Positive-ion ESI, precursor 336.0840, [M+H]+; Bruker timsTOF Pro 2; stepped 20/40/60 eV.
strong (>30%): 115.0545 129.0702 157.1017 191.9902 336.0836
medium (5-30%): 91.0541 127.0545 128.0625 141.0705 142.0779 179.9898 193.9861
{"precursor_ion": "C15H18N3O2S2+", "formula": "C15H17N3O2S2", "rdbe": "9", "smiles": "NS(=O)(=O)c1cnc(NCC2CC23CCc2ccccc23)s1"}
